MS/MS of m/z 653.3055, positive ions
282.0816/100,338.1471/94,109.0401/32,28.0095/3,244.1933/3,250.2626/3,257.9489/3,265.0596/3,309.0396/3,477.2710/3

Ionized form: [2M+Na]+
Give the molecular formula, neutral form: C17H21N3O3
Identify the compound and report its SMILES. Cc1c(C(=O)Nc2ccccc2CC(=O)O)cnn1C(C)(C)C
MS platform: Bruker timsTOF Pro 2
CE: 60 eV
CCS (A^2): 253.7
